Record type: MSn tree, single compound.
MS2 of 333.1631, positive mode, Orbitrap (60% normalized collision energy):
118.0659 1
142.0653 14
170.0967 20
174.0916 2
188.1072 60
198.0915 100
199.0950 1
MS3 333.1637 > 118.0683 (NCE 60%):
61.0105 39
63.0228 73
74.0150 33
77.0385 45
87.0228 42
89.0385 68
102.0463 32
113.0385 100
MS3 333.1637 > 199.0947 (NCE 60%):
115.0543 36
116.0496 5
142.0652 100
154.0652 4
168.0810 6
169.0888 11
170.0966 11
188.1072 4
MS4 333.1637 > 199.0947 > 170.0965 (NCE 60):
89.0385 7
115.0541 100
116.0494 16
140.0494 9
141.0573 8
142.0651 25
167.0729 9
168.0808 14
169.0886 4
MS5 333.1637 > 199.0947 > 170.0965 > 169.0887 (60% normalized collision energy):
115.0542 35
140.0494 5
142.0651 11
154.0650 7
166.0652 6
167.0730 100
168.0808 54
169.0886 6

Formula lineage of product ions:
C18H25N2O2S+ -(C13H13NO2)-> C5H12NS+
Identify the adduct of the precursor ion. [M+H]+. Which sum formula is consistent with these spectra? C18H24N2O2S. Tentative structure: CSCCC(CO)NC(=O)c1ccc2[nH]c3c(c2c1)CCCC3. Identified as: EiM08-40300.
